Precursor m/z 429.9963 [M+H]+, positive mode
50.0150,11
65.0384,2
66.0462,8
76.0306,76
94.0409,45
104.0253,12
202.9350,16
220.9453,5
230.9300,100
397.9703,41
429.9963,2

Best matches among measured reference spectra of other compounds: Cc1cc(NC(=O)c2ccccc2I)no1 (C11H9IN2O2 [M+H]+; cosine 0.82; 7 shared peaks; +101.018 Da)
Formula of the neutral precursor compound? C16H16INO3S
Formula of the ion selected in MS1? C16H17INO3S+
What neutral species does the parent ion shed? CH4O (methanol) to 397.9703
What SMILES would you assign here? COC(=O)c1cc(C(C)C)sc1NC(=O)c1ccccc1I
MS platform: Orbitrap ID-X, MSn scans merged into one pseudo-MS2
Energy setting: stepped or merged NCE 15/20/40/60
